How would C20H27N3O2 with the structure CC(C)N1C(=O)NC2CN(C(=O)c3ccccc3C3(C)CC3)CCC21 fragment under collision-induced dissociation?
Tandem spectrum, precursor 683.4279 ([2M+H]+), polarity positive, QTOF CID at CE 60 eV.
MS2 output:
mz,intensity,formula
91.055,4,C7H7+
125.072,7,C6H9N2O+
131.086,100,C10H11+
142.098,25,C6H12N3O+
159.081,92,C11H11O+
184.145,92,C9H18N3O+
342.218,53,C20H28N3O2+
